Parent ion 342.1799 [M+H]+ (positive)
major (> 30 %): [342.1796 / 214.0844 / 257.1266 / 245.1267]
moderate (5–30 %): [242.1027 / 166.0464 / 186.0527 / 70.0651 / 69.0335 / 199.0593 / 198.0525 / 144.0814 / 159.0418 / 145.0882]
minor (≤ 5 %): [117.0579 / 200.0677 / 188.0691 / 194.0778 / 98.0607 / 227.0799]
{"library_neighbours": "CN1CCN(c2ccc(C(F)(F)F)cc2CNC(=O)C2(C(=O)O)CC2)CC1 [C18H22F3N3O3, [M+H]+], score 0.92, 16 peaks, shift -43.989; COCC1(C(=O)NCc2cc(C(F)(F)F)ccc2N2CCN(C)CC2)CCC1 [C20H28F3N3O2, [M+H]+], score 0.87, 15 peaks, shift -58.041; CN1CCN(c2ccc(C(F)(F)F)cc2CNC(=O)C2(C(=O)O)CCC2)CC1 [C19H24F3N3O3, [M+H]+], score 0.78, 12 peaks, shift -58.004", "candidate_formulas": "C12H20FN9O2 (+0.7 ppm), C17H22F3N3O (+3.3 ppm), C17H28NO4P (-8.7 ppm); 40 CHNOPSFCl formulas within 10 ppm", "formula": "C17H22F3N3O", "fragments": "257.1266 C13H16F3N2+; 245.1267 C12H16F3N2+; 242.1027 C12H13F3N2+; 214.0844 C11H11F3N+; 186.0527 C9H7F3N+; 166.0464 C9H6F2N+; 70.0651 C4H8N+; 69.0335 C4H5O+", "smiles": "CN1CCN(c2ccc(C(F)(F)F)cc2CNC(=O)C2CC2)CC1", "name": "N-{[2-(4-methylpiperazin-1-yl)-5-(trifluoromethyl)phenyl]methyl}cyclopropanecarboxamide", "instrument": "Bruker timsTOF Pro 2", "collision_energy": "20/40/60 eV combined", "ccs": "176.2"}
